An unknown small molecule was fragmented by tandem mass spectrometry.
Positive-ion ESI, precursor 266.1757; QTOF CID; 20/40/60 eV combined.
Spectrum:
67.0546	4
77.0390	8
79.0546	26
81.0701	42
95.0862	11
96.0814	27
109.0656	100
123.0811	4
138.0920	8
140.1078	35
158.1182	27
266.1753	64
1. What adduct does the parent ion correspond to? [M+H]+
2. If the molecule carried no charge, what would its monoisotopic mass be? 265.1678
3. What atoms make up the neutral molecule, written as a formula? C15H23NO3
4. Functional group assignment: carboxylic acid, amide, piperidine
5. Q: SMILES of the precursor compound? O=C(O)CCC1CCCN(C(=O)C2C3CCCC32)C1
